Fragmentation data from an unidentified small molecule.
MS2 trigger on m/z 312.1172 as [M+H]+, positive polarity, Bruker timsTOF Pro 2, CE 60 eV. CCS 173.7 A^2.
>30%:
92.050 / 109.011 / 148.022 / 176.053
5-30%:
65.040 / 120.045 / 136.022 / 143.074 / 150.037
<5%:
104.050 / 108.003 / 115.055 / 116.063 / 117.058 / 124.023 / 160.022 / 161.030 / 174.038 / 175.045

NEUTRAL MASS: 311.1092
FRAGMENTS: 176.053 C10H10NS+, 148.022 C8H6NS+, 136.022 C7H6NS+, 120.045 C7H6NO+, 92.050 C6H6N+
FORMULA: C17H17N3OS
RDBE: 11
GROUPS: amide; benzene ring; pyridine; thiazole
SMILES: Cc1ncccc1C(=O)NC(C)Cc1nc2ccccc2s1
